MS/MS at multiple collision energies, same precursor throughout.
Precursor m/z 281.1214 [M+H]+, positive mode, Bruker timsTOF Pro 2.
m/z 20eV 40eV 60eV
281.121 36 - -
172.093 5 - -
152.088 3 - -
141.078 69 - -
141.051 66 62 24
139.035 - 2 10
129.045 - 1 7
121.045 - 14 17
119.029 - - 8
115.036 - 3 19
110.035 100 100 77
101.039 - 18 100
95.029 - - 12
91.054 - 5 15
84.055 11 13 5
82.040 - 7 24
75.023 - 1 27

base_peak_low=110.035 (C4H4N3O+); base_peak_high=101.039 (C8H5+)
1. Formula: C13H14F2N4O
2. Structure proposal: CC(c1ccc(F)c(F)c1)N(C)C(=O)Nc1cn[nH]c1
